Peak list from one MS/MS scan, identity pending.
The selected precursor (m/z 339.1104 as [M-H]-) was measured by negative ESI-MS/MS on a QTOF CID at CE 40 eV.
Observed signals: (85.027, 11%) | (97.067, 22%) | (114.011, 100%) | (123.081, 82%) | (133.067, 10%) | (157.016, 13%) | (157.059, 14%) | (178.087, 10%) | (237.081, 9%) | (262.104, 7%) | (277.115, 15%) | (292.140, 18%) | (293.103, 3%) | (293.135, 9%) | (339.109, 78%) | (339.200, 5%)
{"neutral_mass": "340.1190", "precursor_ion": "C16H20ClN2O4-", "fragments": "292.140 C15H20N2O4-, 157.016 C6H6ClN2O-, 123.081 C8H11O-, 114.011 C5H5ClN-, 97.067 C6H9O-", "formula": "C16H21ClN2O4", "rdbe": "7", "groups": "carboxylic acid, amide, piperidine, aryl chloride", "smiles": "Cn1cc(Cl)cc1C(=O)N1CCC(C2CCC(C(=O)O)O2)CC1"}
